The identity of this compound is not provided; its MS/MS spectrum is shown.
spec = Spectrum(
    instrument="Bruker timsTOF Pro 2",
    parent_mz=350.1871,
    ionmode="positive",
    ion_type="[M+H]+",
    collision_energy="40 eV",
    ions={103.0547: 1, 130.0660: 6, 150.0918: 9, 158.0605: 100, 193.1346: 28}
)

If [M+H]+ is correct, the neutral compound is 350.1871 - 1.0073 = 349.1798 Da.
Taking C21H23N3O2 from the 39 candidates at 10 ppm (+2.3 ppm error, RDBE 12).
Candidate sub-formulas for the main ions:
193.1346 C11H17N2O+, loss of C10H7NO
158.0605 C10H8NO+, loss of C11H16N2O
150.0918 C9H12NO+, loss of C12H12N2O
130.0660 C9H8N+, loss of C12H16N2O2; indolylmethyl (quinolinium)
These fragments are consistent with 3-[4-(2-methoxyphenyl)piperazine-1-carbonyl]-2-methyl-1H-indole, C21H23N3O2 (COc1ccccc1N1CCN(C(=O)c2c(C)[nH]c3ccccc23)CC1).
